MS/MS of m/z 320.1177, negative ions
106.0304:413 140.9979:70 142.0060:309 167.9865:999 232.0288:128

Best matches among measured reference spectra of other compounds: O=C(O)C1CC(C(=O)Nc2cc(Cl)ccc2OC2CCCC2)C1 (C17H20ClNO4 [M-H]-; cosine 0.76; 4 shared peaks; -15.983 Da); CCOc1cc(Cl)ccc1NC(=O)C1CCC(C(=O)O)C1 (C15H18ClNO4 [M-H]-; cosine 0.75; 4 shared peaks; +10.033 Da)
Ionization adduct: [M-H]-
Exact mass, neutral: 321.1244
MolecularFormula: C16H20ClN3O2
Major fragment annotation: 232.0288 C11H7ClN3O-; 167.9865 C7H3ClNO2-; 142.0060 C6H5ClNO-; 106.0304 C6H4NO-
Best-matching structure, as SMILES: CCC(CC)n1ncc(C(=O)Nc2c(O)cccc2Cl)c1C
Putative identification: N-(2-chloro-6-hydroxyphenyl)-5-methyl-1-(pentan-3-yl)-1H-pyrazole-4-carboxamide
Instrument: Bruker timsTOF Pro 2
Collision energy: 60 eV
CCS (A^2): 178.2
